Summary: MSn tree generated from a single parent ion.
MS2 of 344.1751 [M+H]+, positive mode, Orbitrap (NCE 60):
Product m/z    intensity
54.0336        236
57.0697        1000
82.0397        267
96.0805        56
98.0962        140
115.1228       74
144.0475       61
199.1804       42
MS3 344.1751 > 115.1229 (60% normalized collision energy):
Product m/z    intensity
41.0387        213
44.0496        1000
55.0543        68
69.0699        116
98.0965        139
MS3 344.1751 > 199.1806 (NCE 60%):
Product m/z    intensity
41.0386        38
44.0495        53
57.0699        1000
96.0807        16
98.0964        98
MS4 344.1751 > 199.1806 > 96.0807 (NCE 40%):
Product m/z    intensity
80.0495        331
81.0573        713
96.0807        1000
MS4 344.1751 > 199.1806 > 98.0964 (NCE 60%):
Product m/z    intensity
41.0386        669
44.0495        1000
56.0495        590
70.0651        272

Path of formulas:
C14H26N5O3S+ -(C8H11N3O3S)-> C6H15N2+
C14H26N5O3S+ -(C3H3N3O2S)-> C11H23N2O+ -(C5H13NO)-> C6H10N+
C14H26N5O3S+ -(C3H3N3O2S)-> C11H23N2O+ -(C5H11NO)-> C6H12N+
Which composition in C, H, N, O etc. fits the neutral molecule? C14H25N5O3S
What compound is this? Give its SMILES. Cn1nncc1S(=O)(=O)N1CCCC(CNC(=O)C(C)(C)C)C1
